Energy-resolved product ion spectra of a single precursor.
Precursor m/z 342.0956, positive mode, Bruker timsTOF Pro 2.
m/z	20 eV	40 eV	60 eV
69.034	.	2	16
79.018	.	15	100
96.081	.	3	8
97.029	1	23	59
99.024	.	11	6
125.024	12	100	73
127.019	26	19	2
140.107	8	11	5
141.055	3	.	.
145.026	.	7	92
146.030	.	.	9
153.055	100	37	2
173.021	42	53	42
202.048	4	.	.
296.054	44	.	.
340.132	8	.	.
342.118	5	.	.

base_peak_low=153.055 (C8H9O3+); base_peak_high=79.018 (C5H3O+)
adduct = [M+H]+
fragments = 296.054 C14H9F3NO3+, 173.021 C8H4F3O+, 153.055 C8H9O3+, 145.026 C7H4F3+, 125.024 C6H5O3+, 97.029 C5H5O2+, 79.018 C5H3O+, 69.034 C4H5O+
formula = C16H14F3NO4
smiles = CCOC(=O)c1ccc(CNC(=O)c2ccccc2C(F)(F)F)o1
